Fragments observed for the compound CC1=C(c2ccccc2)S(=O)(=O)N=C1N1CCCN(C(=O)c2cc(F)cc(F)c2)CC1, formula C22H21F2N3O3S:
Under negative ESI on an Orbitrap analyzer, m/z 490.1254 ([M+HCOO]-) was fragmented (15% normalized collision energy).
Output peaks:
strong (>30%): 44.9979 444.1195 [C22H20F2N3O3S-] 380.1575 [C22H20F2N3O-]
medium (5-30%): 142.0659
weak (<5%): 247.0540 303.0611 239.0999 [C12H13F2N2O-]
